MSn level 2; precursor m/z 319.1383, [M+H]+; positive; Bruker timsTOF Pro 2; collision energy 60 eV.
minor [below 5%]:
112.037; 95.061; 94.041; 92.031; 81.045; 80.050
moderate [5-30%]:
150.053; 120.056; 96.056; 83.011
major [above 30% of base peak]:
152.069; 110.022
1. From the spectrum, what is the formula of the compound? C13H17F3N4O2
2. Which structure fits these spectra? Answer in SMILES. CCOC(=O)c1nccc(NC2CCN(CC(F)(F)F)C2)n1
